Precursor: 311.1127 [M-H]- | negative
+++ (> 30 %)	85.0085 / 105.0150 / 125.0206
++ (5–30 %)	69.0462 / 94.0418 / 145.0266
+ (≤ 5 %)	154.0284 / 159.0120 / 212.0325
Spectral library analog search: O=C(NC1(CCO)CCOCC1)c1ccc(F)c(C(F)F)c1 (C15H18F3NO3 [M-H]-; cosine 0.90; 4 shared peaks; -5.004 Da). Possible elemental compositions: C14H15F3N4O (+0.6 ppm), C16H21FO3S (+1.4 ppm), C12H20F3N2O2P (-4.7 ppm), C11H16N6O5 (+5.6 ppm), C11H24N2O4S2 (+7.1 ppm); 45 CHNOPSFCl formulas within 10 ppm. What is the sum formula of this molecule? C14H15F3N4O. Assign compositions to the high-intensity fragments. 145.0266 C7H4F3-, 125.0206 C7H3F2-, 105.0150 C7H2F-. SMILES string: C(C)(NC(=O)c1ccc(F)c(C(F)F)c1)c1ncnn1CC. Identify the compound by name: 3-(difluoromethyl)-N-[1-(1-ethyl-1H-1,2,4-triazol-5-yl)ethyl]-4-fluorobenzamide. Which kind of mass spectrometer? Bruker timsTOF Pro 2. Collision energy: 60 eV. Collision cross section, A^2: 168.2.
